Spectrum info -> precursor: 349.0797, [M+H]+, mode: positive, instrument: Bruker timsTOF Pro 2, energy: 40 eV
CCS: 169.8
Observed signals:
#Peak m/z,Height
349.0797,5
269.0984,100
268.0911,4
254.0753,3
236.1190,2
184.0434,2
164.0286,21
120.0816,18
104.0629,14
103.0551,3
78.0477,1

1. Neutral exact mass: 348.0715
2. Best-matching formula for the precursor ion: C15H17N4O2S2+
3. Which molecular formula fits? C15H16N4O2S2
4. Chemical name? (3-{[methyl({thieno[3,2-d]pyrimidin-4-yl})amino]methyl}phenyl)methanesulfonamide
5. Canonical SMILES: CN(Cc1cccc(CS(N)(=O)=O)c1)c1ncnc2ccsc12
